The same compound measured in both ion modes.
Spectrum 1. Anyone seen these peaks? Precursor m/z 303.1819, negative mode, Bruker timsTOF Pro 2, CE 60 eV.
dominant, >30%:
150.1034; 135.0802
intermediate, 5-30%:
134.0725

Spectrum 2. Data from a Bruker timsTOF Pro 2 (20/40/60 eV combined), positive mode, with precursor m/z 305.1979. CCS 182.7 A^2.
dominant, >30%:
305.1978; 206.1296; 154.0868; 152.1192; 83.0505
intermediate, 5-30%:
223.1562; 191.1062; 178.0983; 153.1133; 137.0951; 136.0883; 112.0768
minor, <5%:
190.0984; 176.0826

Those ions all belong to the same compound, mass 304.1892 from 303.1819 as [M-H]-; 304.1906 from 305.1979 as [M+H]+.
{"formula": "C16H24N4O2", "fragments": "from the [M+H]+ precursor, 223.1562 C11H19N4O+, 206.1296 C11H16N3O+, 154.0868 C8H12NO2+, 152.1192 C8H14N3+, 83.0505 C5H7O+", "smiles": "CC1CC1C(=O)NCCC(=O)Nc1cnc(C(C)(C)C)nc1"}
